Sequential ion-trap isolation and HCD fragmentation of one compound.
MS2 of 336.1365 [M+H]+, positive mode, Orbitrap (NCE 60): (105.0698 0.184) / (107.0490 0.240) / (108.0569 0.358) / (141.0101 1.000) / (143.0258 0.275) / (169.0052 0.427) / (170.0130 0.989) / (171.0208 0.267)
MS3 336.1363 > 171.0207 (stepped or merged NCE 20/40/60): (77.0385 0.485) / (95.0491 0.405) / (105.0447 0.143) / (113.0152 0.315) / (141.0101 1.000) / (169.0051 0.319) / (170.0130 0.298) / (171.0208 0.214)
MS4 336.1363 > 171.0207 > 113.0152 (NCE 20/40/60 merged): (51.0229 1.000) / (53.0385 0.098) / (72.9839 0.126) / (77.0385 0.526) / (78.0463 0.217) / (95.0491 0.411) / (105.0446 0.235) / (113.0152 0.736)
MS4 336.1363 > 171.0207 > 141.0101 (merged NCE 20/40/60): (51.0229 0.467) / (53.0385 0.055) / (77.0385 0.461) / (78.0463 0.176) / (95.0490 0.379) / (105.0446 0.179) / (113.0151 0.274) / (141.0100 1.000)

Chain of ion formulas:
C18H23ClNO3+ -(C10H15NO)-> C8H8ClO2+ -(C2H2O2)-> C6H6Cl+
C18H23ClNO3+ -(C10H15NO)-> C8H8ClO2+ -(CH2O)-> C7H6ClO+
Which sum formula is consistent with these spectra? C18H22ClNO3. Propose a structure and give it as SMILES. CCOc1c(CNCC(O)c2ccccc2)cc(Cl)cc1OC.
